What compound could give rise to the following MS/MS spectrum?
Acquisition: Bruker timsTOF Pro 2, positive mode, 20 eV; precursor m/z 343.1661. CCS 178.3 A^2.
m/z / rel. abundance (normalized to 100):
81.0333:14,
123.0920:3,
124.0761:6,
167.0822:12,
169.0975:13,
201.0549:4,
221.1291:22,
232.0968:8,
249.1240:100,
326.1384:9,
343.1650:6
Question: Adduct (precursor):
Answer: [M+H]+
Question: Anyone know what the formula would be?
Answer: C19H22N2O4
Question: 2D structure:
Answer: CC1CCC(C(N)=O)CN1C(=O)c1ccc(COc2ccccc2)o1
Question: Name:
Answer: 6-methyl-1-[5-(phenoxymethyl)furan-2-carbonyl]piperidine-3-carboxamide
